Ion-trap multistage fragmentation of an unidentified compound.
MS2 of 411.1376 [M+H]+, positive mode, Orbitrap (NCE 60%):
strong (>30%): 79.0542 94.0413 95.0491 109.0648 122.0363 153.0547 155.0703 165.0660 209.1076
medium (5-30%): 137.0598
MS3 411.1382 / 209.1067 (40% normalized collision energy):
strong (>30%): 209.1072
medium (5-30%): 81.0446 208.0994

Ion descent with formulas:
C22H23N2O4S+, minus C8H10O4S gives C14H13N2+
Formula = C22H22N2O4S
Smiles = COc1ccc(S(=O)(=O)N2CCN=C2Cc2cccc3ccccc23)cc1OC
